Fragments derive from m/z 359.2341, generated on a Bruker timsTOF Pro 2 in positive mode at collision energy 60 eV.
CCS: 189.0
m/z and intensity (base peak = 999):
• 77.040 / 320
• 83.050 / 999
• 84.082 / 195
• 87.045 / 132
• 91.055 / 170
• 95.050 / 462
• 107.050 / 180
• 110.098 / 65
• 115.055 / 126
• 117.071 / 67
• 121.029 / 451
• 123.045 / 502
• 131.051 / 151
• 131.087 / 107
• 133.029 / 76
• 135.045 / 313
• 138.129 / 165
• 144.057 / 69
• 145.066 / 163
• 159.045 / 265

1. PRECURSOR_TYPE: [M+H]+
2. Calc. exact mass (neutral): 358.2256
3. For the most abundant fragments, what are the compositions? 159.045 C10H7O2+; 135.045 C8H7O2+; 123.045 C7H7O2+; 121.029 C7H5O2+; 95.050 C6H7O+; 84.082 C5H10N+; 83.050 C5H7O+; 77.040 C6H5+
4. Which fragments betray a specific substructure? 84.082 = tetrahydropyridinium (piperidine type), 77.040 = phenyl
5. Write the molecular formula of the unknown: C21H30N2O3
6. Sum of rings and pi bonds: 8
7. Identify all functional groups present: amide, tertiary amine, benzene ring, piperidine
8. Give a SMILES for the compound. C1CC(NC(=O)c2ccccc2OCC2CCCO2)CCN1CC1CC1
